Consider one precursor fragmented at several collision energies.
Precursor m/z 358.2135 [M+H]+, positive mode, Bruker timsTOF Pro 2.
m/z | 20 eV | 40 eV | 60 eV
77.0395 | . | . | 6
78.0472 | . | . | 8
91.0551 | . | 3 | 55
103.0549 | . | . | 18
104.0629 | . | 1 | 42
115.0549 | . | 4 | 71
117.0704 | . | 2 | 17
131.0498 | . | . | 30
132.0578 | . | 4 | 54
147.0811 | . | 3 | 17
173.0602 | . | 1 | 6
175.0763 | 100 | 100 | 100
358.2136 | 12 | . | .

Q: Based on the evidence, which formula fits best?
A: C20H27N3O3
Q: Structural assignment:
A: COc1ccc(C(=O)N2CCC3C(C2)NC(=O)N3C(C)C)cc1C1CC1
Q: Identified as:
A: (3aR,7aS)-5-(3-cyclopropyl-4-methoxybenzoyl)-1-(propan-2-yl)-octahydro-1H-imidazo[4,5-c]pyridin-2-one
